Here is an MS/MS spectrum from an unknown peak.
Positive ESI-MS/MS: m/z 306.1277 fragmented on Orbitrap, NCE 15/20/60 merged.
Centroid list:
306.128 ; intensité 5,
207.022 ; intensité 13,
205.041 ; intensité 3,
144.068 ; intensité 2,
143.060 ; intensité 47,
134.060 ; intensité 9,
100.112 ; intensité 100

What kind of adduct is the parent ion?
[M+H]+
Composition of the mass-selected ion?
C15H20N3O2S+
State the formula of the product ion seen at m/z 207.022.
C9H7N2O2S+
The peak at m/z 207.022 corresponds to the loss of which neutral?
C6H13N
What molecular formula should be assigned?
C15H19N3O2S
Predicted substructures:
aniline nitrogen; sulfonamide; benzene ring; pyridine; piperidine
Chemical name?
4-methyl-N-(8-quinolinyl)-1-piperidinesulfonamide
SMILES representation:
CC1CCN(S(=O)(=O)Nc2cccc3cccnc23)CC1
